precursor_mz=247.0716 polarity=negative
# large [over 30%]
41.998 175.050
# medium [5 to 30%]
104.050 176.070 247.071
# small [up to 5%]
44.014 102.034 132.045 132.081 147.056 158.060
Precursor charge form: [M-H]-. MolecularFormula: C12H12N2O4. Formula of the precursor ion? C12H11N2O4-. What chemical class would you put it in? Imidazolidines. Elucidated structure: O=C(O)CCC1(c2ccccc2)NC(=O)NC1=O. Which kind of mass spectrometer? Orbitrap ID-X, MSn scans merged into one pseudo-MS2. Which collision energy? merged NCE 15/20/40/60.
